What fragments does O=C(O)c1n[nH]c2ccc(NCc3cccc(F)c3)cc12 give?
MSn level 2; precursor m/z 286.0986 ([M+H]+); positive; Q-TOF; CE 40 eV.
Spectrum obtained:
177.0537 6
160.0510 12
159.0430 4
133.0631 13
132.0561 13
109.0450 100
105.0448 5
103.0416 2
83.0291 8
